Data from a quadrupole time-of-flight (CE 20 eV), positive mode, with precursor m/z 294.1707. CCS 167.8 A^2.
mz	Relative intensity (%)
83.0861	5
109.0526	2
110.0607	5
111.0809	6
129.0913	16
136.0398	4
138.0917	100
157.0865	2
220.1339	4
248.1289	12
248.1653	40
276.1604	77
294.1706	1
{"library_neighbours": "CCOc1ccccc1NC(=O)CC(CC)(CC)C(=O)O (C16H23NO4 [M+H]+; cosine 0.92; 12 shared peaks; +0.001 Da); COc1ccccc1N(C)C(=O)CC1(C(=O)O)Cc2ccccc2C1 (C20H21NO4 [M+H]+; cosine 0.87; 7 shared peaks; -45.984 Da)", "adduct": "[M+H]+", "candidate_formulas": "C9H23N7O2S (+0.1 ppm), C16H23NO4 (+2.4 ppm), C14H25F2NOS (+3.2 ppm), C10H24N5O3P (+6.0 ppm); 15 CHNOPSFCl formulas within 10 ppm", "formula": "C16H23NO4", "smiles": "CCOc1ccccc1NC(=O)CC(C)(C(=O)O)C(C)C", "name": "2-{[(2-ethoxyphenyl)carbamoyl]methyl}-2,3-dimethylbutanoic acid"}
